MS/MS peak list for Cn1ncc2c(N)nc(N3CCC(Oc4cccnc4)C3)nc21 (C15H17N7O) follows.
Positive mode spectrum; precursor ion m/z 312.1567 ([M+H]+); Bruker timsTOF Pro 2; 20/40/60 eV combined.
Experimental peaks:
**+++ (30-100%)** 148.0623 [C6H6N5+] 217.1200 [C10H13N6+] 312.1572 [C15H18N7O+]
**++ (5-30%)** 96.0449 [C5H6NO+] 121.0515 177.0888 [C7H9N6+]
**+ (0-5%)** 119.0357 [C5H3N4+] 215.1046 [C10H11N6+]
Collision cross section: 177.7
